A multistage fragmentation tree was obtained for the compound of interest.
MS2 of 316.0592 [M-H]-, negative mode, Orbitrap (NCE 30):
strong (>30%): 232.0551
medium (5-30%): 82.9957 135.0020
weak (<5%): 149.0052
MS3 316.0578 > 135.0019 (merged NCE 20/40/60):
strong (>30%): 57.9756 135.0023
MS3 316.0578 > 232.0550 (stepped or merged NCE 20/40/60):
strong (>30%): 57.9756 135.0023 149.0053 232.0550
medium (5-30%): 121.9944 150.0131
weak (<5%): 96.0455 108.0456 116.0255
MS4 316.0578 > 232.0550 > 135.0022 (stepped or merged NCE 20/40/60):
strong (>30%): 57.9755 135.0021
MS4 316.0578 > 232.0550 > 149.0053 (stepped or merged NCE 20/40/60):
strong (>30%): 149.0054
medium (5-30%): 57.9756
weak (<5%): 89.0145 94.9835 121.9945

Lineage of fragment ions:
C15H14N3OS2- -(C9H11NOS)-> C6H3N2S-
C15H14N3OS2- -(C4H4S)-> C11H10N3OS- -(C5H7NO)-> C6H3N2S-
C15H14N3OS2- -(C4H4S)-> C11H10N3OS- -(C5H7O)-> C6H3N3S-
From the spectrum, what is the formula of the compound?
C15H15N3OS2
What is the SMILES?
C(Nc1nc2cnccc2s1)C(O)(c1cccs1)C1CC1
